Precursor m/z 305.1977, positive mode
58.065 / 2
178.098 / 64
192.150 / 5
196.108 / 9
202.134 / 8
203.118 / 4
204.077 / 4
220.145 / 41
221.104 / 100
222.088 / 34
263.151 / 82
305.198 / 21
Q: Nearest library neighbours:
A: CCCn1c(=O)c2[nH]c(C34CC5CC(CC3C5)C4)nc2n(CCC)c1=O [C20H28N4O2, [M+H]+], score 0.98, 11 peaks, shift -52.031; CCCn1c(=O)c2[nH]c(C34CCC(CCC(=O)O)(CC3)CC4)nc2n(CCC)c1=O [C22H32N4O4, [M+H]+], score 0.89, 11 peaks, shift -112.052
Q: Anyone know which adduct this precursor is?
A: [M+H]+
Q: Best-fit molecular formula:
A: C16H24N4O2
Q: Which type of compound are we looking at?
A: Organoheterocyclic compounds > Imidazopyrimidines > Purines and purine derivatives
Q: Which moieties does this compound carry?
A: imidazole, pyrimidine
Q: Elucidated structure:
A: CCCn1c(=O)c2[nH]c(C3CCCC3)nc2n(CCC)c1=O
Q: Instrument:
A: Orbitrap ID-X
Q: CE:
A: 45% (normalized)
